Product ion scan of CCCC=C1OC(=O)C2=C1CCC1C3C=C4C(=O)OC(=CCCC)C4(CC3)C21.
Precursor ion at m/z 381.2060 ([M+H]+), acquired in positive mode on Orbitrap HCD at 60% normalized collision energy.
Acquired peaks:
strong (>30%): 57.0697 79.0540 91.0540 105.0696 135.0439 145.1011 149.0597 191.1069
medium (5-30%): 43.0541 71.0489 85.0645 93.0697 103.0539 105.0332 107.0489 117.0697 121.0647 155.0856 163.1118 173.0963
